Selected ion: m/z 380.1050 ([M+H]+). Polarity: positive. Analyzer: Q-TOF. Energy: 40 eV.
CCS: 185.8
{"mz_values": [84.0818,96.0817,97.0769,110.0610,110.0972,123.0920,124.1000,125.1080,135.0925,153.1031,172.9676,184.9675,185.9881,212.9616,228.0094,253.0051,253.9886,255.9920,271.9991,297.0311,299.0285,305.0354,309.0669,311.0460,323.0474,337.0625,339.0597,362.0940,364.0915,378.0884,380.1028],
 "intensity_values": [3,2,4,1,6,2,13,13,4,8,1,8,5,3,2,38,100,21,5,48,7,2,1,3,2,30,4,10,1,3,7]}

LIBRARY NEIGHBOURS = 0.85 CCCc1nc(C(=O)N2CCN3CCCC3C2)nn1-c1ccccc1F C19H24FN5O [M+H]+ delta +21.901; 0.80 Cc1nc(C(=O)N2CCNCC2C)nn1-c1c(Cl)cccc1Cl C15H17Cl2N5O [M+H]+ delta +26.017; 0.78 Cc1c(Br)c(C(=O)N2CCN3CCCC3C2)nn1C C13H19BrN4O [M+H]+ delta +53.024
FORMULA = C17H19Cl2N5O
PRECURSOR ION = C17H20Cl2N5O+
FRAGMENTS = 297.0311 C12H11Cl2N4O+; 253.9886 C10H6Cl2N3O+; 253.0051 C10H7Cl2N4+
SMILES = C1C2CCCN2CCN1C(=O)c1nc(C)n(-c2c(Cl)cccc2Cl)n1
